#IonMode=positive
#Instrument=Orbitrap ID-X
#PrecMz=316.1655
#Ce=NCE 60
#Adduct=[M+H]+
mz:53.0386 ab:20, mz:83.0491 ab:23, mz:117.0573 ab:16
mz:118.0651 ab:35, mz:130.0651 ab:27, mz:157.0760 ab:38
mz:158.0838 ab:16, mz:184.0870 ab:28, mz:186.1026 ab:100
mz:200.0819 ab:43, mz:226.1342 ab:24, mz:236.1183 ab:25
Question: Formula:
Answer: C17H21N3O3
Question: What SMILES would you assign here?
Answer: COC1(C(=O)Nc2cc(C)n(-c3ccccc3)n2)CCOCC1
